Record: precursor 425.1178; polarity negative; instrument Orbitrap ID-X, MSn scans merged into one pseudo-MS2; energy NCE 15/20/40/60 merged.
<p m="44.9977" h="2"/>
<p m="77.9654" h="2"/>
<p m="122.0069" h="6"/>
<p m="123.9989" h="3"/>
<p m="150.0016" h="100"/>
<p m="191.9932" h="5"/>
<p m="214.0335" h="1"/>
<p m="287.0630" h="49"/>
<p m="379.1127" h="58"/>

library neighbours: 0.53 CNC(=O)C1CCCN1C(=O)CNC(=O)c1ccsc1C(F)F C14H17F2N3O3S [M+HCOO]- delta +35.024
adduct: [M+HCOO]-
neutral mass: 380.1195
formula: C21H20N2O3S
groups: amide; methoxy; thioether; benzene ring; pyridine
smiles: c1cc(OCC(=O)Nc2ccc(SCc3cccnc3)cc2)ccc1OC
